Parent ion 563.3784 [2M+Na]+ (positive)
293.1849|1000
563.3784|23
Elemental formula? C14H26N2O3
MS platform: Bruker timsTOF Pro 2
CE: 20 eV
Collision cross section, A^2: 243.1
